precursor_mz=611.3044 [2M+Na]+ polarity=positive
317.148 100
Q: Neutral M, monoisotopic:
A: 294.1580
Q: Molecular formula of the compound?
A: C15H22N2O4
Q: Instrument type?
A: Bruker timsTOF Pro 2
Q: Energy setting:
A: 40 eV
Q: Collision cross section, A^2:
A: 238.5
